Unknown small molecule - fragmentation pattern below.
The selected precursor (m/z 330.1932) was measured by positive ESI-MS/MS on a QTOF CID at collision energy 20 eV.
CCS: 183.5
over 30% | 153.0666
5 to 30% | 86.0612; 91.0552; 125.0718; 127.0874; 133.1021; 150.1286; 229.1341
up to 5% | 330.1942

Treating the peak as [M+H]+ leaves a neutral of 330.1932 - 1.0073 = 329.1859 Da.
Q: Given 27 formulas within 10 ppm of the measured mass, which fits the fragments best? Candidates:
C14H24FN5O3 -1.2 ppm, 97%
C17H23N5O2 +2.3 ppm, 100%
C15H28N3O3P -2.7 ppm, 97%
C12H24ClN9 +4.9 ppm, 97%
Highest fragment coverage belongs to C17H23N5O2, which deviates by +2.3 ppm and has RDBE 9.
Top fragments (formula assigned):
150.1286 C10H16N+, loss of C7H8N4O2
133.1021 C10H13+, loss of C7H11N5O2
91.0552 C7H7+, loss of C10H17N5O2; benzyl/tropylium
86.0612 C4H8NO+, loss of C13H16N4O
Conclusion: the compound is CCC(CNC(=O)c1cn(CC(=O)N(C)C)nn1)c1ccccc1, formula C17H23N5O2.
